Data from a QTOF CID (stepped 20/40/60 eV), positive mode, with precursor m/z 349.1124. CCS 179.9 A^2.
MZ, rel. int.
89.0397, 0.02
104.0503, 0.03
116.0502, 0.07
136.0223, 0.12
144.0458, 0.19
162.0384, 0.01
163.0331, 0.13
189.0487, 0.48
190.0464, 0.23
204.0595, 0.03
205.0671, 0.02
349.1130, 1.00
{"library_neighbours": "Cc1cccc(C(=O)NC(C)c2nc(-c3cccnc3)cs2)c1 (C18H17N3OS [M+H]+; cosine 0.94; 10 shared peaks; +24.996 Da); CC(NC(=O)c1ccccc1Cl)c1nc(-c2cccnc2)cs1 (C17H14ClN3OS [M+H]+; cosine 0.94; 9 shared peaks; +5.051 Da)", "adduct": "[M+H]+", "formula": "C19H16N4OS", "smiles": "n1c(-c2cccnc2)csc1C(C)NC(=O)c1cccc(CC#N)c1"}
